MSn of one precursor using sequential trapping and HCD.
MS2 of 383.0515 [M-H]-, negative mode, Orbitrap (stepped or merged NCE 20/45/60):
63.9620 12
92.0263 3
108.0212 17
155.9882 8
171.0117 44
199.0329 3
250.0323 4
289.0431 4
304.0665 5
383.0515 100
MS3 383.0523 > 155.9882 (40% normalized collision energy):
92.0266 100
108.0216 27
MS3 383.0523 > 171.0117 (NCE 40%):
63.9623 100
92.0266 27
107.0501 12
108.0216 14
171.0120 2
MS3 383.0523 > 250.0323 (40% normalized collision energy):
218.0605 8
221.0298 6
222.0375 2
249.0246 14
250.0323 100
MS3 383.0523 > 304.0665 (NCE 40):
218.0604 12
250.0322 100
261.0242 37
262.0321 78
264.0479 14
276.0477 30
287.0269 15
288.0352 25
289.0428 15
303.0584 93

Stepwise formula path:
C19H15N2O3S2- -(C13H11N2S)-> C6H4O3S-
C19H15N2O3S2- -(C12H8N2S)-> C7H7O3S-
What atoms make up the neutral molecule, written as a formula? C19H16N2O3S2. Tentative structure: c1cc(S(=O)(=O)Nc2cc(-c3csc(C#N)c3)ccc2C)ccc1OC.
